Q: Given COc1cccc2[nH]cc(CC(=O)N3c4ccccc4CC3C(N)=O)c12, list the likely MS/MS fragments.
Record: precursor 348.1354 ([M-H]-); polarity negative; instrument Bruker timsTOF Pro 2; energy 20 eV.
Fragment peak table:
small peaks (<5%):
143.0611 [C9H7N2-], 171.0334 [C10H5NO2-]
mid-size peaks (5-30%):
158.0609 [C10H8NO-]
big peaks (>30%):
161.0719 [C9H9N2O-], 186.0560 [C11H8NO2-], 348.1354 [C20H18N3O3-]
Ion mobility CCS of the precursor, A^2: 179.6
